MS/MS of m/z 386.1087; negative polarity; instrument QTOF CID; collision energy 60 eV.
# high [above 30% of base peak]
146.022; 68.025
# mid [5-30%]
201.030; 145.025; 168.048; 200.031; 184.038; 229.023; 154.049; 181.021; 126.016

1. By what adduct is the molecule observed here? [M+HCOO]-
2. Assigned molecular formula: C14H14F3N5O2
3. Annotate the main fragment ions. 229.023 C9H4F3N2O2-, 146.022 C6H3F3N-, 68.025 C2H2N3-
4. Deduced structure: O=C(c1ccc(C(F)(F)F)cn1)N1CCC(O)(Cn2ccnn2)C1
